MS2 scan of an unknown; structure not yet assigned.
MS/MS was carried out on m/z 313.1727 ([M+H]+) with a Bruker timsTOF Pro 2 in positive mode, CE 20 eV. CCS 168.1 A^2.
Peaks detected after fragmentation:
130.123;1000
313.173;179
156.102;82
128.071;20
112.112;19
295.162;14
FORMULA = C16H22F2N2O2
SMILES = C1CCC(CCO)N(C(=O)NCCc2ccc(F)cc2F)C1
NAME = N-[2-(2,4-difluorophenyl)ethyl]-2-(2-hydroxyethyl)piperidine-1-carboxamide
